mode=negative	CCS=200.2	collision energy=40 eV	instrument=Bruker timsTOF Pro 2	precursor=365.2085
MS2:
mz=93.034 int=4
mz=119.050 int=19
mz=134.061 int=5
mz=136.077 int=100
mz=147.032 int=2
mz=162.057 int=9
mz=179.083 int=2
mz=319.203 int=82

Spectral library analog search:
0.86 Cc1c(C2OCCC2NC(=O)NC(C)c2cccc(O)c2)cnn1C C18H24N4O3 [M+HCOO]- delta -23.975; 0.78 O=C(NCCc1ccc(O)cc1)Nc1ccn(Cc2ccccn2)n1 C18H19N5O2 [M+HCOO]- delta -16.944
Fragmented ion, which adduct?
[M+HCOO]-
What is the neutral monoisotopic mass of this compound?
320.2100
Determine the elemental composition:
C18H28N2O3
Calculated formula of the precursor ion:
C19H29N2O5-
MS2 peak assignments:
319.203 C18H27N2O3-, 162.057 C9H8NO2-, 136.077 C8H10NO-, 134.061 C8H8NO-, 119.050 C8H7O-
Which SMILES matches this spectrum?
CC(NC(=O)NCC1CCOC1C(C)(C)C)c1cccc(O)c1
